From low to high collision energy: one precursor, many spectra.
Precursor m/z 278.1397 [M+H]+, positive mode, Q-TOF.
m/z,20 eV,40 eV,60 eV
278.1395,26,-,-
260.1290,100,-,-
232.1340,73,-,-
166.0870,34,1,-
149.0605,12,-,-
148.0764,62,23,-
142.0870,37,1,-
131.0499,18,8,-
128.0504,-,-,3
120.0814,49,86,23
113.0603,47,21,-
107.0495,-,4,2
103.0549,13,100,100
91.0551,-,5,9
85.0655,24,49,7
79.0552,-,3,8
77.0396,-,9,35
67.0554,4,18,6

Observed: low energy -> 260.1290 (C15H18NO3+) base peak; high energy -> 103.0549 (C8H7+) base peak.
Elemental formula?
C15H19NO4
Translate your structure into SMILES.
O=C(NCC(C(=O)O)c1ccccc1)C1CCCOC1
